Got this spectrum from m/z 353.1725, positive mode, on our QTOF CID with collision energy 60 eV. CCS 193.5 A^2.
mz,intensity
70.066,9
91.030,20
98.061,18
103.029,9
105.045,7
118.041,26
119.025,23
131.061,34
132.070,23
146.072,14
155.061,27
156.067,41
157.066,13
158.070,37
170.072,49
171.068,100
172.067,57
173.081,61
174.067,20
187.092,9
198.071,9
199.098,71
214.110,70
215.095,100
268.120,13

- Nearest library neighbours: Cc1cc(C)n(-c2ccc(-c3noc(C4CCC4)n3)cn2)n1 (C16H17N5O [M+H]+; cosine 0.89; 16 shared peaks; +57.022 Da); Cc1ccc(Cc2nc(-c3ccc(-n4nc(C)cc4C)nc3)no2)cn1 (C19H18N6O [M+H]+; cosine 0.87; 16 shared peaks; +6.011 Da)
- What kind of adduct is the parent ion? [M+H]+
- Formulas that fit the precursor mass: C18H20N6O2 (+1.3 ppm), C14H25FN2O7 (+1.8 ppm), C17H25ClN4O2 (-3.9 ppm), C9H23F3N6O5 (-8.5 ppm); 58 CHNOPSFCl formulas within 10 ppm
- What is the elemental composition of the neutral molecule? C18H20N6O2
- Which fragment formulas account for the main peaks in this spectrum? 215.095 C11H11N4O+, 214.110 C11H12N5+, 199.098 C11H11N4+, 174.067 C9H8N3O+, 170.072 C10H8N3+, 155.061 C10H7N2+, 119.025 C6H3N2O+, 118.041 C6H4N3+
- Which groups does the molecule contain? amide, pyridine, pyrrolidine, pyrazole
- Structure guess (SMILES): CC(=O)N1CCC(c2nc(-c3ccc(-n4nc(C)cc4C)nc3)no2)C1
